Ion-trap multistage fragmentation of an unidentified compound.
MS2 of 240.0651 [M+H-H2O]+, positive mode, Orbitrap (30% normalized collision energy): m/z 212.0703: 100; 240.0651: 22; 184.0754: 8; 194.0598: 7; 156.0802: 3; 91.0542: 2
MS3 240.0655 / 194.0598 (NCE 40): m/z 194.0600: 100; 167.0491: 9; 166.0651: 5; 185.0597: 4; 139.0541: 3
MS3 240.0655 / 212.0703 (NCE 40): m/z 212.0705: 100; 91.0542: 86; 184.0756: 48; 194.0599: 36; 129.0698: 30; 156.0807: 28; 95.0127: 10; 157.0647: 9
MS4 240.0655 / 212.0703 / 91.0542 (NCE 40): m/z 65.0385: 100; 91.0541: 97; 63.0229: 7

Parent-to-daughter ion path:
C14H10NO3+, minus CH2O2 gives C13H8NO+
C14H10NO3+, minus CO gives C13H10NO2+, minus C6H3NO2 gives C7H7+
What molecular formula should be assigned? C14H11NO4
Q: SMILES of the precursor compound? O=C(O)c1occc1CN1C(=O)Cc2ccccc21
